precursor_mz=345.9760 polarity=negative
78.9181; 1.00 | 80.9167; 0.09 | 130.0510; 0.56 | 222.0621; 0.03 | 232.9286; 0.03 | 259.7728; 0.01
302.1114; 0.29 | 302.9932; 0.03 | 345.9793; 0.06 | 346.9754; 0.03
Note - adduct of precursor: [M-H]-
Formula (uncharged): C12H14BrNO4S
Ion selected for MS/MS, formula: C12H13BrNO4S-
Fragment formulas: 222.0621 C11H12NO2S-, 130.0510 C5H8NO3-, 78.9181 Br-
Characteristic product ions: 78.9181 = bromide
Compound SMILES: CC(C(=O)N1CCOCC1C(=O)O)c1ccc(Br)s1
Instrument: Bruker timsTOF Pro 2
Which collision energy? 20 eV
Collision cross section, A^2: 276.9
